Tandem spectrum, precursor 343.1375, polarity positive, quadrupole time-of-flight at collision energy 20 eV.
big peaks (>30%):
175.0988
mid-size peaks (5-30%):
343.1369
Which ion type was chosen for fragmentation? [M+H]+. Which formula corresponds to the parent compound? C18H16F2N4O. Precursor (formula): C18H17F2N4O+. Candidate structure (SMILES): n1ncn(C)c1-c1ccccc1NC(=O)CCc1cc(F)ccc1F.
